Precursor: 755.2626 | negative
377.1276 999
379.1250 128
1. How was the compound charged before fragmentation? [2M-H]-
2. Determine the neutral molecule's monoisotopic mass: 378.1346
3. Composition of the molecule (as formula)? C19H23ClN2O4
4. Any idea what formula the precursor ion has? C38H45Cl2N4O8-
5. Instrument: Bruker timsTOF Pro 2
6. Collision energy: 40 eV
7. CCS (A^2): 270.6
